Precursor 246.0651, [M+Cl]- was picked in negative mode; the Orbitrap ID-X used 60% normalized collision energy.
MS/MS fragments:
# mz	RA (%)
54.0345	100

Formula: C9H13N3O3. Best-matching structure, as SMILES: Cn1cc(C2OCCCC2C(=O)O)nn1.
